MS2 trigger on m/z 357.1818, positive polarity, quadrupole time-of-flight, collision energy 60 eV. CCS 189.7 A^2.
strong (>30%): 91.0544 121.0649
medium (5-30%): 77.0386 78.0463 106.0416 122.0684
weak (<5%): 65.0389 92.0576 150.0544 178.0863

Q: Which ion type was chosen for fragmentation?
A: [M+H]+
Q: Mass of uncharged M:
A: 356.1736
Q: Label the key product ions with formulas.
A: 121.0649 C8H9O+, 106.0416 C7H6O+, 91.0544 C7H7+, 78.0463 C6H6+, 77.0386 C6H5+
Q: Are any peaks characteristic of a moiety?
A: 91.0544 = benzyl/tropylium; 77.0386 = phenyl
Q: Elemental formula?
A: C20H24N2O4
Q: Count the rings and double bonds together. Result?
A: 10
Q: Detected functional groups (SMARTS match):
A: amide; methoxy; tertiary amine; benzene ring
Q: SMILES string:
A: c1cc2c(cc1NC(=O)CN(C)Cc1cccc(OC)c1)OCCCO2
